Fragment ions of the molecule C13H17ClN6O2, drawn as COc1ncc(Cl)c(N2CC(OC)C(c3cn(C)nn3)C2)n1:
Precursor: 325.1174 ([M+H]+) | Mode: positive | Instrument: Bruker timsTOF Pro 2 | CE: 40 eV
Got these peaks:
Abundant: [143.0012 172.0279 189.0777 212.0591 229.1086]
Less abundant: [94.0652 105.0575 106.0651 144.0087 166.0615 184.0276 224.0537 247.1197]
